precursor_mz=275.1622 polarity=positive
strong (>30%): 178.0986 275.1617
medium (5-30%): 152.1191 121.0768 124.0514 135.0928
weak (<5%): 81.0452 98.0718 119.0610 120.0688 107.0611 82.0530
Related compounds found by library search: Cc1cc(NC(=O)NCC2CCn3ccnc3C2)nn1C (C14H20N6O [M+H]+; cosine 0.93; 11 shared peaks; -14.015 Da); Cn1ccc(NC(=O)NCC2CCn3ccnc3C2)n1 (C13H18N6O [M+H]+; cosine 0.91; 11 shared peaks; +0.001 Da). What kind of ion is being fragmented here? [M+H]+. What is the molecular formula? C13H18N6O. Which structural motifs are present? urea, imidazole, pyrazole. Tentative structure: Cn1nccc1NC(=O)NCC1CCn2ccnc2C1. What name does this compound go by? 1-({5H,6H,7H,8H-imidazo[1,2-a]pyridin-7-yl}methyl)-3-(1-methyl-1H-pyrazol-5-yl)urea. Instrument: Bruker timsTOF Pro 2. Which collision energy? 20/40/60 eV combined.
